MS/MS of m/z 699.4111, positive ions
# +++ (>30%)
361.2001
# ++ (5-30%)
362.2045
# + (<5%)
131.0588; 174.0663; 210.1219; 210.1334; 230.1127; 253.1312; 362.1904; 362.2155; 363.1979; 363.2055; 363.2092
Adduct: [2M+Na]+
Formula: C20H26N4O
Fragments: 361.2001 C20H26N4NaO+
Rdbe: 10
Smiles: CC(NC(=O)N(C1CC1)C1CCCc2ccccc21)c1cnn(C)c1
Instrument: Bruker timsTOF Pro 2
Collision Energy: 60 eV
Ccs: 255.1
